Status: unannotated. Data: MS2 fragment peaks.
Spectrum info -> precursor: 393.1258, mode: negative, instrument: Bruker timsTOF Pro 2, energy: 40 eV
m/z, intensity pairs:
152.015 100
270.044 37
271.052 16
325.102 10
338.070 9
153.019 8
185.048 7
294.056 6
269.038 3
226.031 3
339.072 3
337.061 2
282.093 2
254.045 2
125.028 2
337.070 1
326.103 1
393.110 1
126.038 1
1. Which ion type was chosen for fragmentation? [M-H]-
2. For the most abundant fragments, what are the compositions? 325.102 C18H14FN2O3-; 270.044 C14H7FN2O3-; 152.015 C7H3FNO2-
3. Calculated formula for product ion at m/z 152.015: C7H3FNO2-
4. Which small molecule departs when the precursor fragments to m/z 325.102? C4H4O
5. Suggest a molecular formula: C22H19FN2O4
6. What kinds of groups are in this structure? amide; benzene ring; furan; aryl fluoride
7. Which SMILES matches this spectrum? O=C(Nc1cc(F)ccc1OCC1CC1)c1cccc(NC(=O)c2ccco2)c1
